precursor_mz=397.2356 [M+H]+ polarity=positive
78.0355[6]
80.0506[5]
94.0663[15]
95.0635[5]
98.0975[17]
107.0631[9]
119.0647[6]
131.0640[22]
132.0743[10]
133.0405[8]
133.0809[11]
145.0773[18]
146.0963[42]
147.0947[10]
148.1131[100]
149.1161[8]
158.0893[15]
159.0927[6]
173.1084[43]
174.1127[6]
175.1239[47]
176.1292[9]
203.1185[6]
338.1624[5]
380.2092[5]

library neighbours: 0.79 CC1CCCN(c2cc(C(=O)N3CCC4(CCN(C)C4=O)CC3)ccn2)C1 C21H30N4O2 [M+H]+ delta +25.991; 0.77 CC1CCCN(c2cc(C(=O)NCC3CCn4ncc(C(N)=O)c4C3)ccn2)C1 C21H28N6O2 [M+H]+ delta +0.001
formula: C21H28N6O2
precursor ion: C21H29N6O2+
fragments: 203.1185 C12H15N2O+; 175.1239 C11H15N2+; 173.1084 C11H13N2+; 146.0963 C10H12N+; 145.0773 C9H9N2+; 133.0405 C7H5N2O+; 98.0975 C6H12N+; 94.0663 C6H8N+
smiles: CC1CCCN(c2cc(C(=O)N3CCCC(c4cc(C(N)=O)[nH]n4)C3)ccn2)C1
instrument: Bruker timsTOF Pro 2
collision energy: 60 eV
ccs: 193.1
